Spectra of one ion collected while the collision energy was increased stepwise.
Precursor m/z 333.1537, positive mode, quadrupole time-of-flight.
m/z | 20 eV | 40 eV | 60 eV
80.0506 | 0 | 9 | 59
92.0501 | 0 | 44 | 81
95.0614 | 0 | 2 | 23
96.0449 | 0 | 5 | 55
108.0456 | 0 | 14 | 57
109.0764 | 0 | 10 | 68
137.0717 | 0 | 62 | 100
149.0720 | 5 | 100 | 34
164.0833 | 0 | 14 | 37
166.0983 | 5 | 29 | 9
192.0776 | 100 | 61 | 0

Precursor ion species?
[M+H]+
Annotated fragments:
192.0776 C9H10N3O2+, 109.0764 C6H9N2+, 96.0449 C5H6NO+
Formula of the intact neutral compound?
C14H19F3N4O2
SMILES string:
CC(C)C(NC(=O)N1CCc2c(ncn(C)c2=O)C1)C(F)(F)F
